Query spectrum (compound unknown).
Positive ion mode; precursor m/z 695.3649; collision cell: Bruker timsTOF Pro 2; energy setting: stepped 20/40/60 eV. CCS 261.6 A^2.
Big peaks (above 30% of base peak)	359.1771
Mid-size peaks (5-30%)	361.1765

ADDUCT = [2M+Na]+
FORMULA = C18H28N2O2S
GROUPS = alcohol; urea; thiophene
SMILES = CN(CC1CC(O)C1)C(=O)NCC1(c2cccs2)CCCCC1
NAME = 3-[(3-hydroxycyclobutyl)methyl]-3-methyl-1-{[1-(thiophen-2-yl)cyclohexyl]methyl}urea
